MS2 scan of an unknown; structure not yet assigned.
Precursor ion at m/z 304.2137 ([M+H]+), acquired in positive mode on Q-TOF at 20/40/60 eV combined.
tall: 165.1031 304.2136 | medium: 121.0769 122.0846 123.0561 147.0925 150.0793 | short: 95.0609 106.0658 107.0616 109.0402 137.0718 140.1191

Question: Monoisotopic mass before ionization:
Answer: 303.2059
Question: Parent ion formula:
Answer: C16H26N5O+
Question: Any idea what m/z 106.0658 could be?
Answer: C7H8N+
Question: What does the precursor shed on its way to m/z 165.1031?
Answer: C7H13N3
Question: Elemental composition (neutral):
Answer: C16H25N5O
Question: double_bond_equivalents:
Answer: 7
Question: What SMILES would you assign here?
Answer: CCCc1cc(NC(=O)c2cn(C)nc2C(C)(C)C)n(C)n1
